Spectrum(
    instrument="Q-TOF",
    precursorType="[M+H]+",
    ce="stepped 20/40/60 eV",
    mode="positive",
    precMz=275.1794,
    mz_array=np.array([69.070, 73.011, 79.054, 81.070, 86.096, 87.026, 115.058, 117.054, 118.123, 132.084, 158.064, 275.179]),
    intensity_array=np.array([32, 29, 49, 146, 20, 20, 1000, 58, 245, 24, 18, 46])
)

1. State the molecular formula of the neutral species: C13H26N2O2S
2. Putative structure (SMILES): C(OC)C(NC(=O)NCC1(C)CCCS1)C(C)C
